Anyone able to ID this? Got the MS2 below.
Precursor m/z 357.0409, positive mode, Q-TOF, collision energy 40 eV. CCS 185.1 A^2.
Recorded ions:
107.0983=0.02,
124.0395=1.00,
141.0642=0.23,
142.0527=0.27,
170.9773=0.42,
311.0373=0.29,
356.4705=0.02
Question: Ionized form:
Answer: [M+H]+
Question: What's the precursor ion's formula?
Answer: C15H15Cl2N2O4+
Question: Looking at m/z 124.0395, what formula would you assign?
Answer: C6H6NO2+
Question: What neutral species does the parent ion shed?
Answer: CH2O2 (formic acid (or H2O + CO)) to 311.0373
Question: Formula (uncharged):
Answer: C15H14Cl2N2O4
Question: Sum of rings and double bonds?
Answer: 9
Question: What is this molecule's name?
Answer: 2-(3,4-dichlorophenyl)-2-[(3,5-dimethyl-1,2-oxazol-4-yl)formamido]propanoic acid
Question: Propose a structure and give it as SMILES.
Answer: Cc1noc(C)c1C(=O)NC(C)(C(=O)O)c1ccc(Cl)c(Cl)c1
